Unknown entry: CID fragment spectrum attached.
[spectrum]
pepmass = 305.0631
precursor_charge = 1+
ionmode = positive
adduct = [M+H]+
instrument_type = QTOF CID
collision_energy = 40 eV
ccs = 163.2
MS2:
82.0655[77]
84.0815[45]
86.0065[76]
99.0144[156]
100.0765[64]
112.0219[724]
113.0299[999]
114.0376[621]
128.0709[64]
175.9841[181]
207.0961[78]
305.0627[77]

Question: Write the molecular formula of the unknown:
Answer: C11H16N2O4S2
Question: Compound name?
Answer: rac-(3R,4R)-1-[(2-ethyl-1,3-thiazol-5-yl)sulfonyl]-4-methylpyrrolidine-3-carboxylic acid
Question: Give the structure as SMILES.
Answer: C1C(C(=O)O)C(C)CN1S(=O)(=O)c1cnc(CC)s1
